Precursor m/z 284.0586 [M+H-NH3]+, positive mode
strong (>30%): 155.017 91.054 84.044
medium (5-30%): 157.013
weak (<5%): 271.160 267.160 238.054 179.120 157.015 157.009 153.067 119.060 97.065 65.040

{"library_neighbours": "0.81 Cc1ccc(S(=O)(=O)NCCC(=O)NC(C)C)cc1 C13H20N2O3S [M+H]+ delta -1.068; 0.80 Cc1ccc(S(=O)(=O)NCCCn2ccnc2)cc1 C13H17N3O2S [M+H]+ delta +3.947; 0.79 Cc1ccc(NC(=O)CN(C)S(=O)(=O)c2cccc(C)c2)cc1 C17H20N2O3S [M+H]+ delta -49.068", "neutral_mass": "300.0780", "formula": "C12H16N2O5S", "fragments": "155.017 C7H7O2S+; 91.054 C7H7+; 84.044 C4H6NO+", "neutral_losses": "C5H7NO3 (pyroglutamic acid) to 155.017", "groups": "carboxylic acid; amide; sulfonamide; benzene ring", "smiles": "Cc1ccc(S(=O)(=O)NC(CCC(N)=O)C(=O)O)cc1", "instrument": "Bruker timsTOF Pro 2", "collision_energy": "20 eV", "ccs": "163.8"}
